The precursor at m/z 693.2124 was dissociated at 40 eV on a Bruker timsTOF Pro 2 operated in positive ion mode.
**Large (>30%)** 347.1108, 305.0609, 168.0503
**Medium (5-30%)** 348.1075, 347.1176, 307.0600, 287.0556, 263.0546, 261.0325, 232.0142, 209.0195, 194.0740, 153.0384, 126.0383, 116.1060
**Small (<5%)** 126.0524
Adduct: [2M+H]+
Formula: C14H22N2O4S2
Smiles: CC(=O)NCCc1ccc(S(=O)(=O)N2CC(OC(C)C)C2)s1
